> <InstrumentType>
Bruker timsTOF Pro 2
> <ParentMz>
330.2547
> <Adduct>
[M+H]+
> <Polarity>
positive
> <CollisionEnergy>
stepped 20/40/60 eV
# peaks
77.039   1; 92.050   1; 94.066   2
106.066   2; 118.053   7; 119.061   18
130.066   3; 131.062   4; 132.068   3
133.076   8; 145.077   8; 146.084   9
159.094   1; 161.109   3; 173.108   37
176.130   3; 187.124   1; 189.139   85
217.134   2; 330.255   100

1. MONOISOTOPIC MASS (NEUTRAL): 329.2467
2. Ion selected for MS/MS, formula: C20H32N3O+
3. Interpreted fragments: 189.139 C12H17N2+, 173.108 C11H13N2+, 119.061 C7H7N2+
4. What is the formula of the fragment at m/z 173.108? C11H13N2+
5. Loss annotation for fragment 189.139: C8H15NO
6. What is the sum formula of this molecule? C20H31N3O
7. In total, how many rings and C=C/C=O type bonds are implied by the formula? 7
8. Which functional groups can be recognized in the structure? amide; aniline nitrogen; benzene ring; piperidine
9. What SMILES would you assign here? O=C(CNc1ccccc1N1CCCCC1)NC1CCCCCC1
